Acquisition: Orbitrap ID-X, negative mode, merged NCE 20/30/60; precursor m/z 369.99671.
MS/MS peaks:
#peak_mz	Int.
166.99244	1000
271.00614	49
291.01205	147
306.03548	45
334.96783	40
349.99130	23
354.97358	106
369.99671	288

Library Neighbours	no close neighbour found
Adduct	[M-H]-
Formula	C13H7F6NO3S
Fragments	354.97358 C12H3F6NO3S-, 334.96783 C12H2F5NO3S-
Neutral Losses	CH3 (a methyl radical) to 354.97358
Class	Benzenoids > Benzene and substituted derivatives > Sulfanilides
Groups	methoxy, aniline nitrogen, sulfonamide, benzene ring, aryl fluoride
Smiles	COc1ccc(NS(=O)(=O)c2c(F)c(F)c(F)c(F)c2F)cc1F
Name	Batabulin
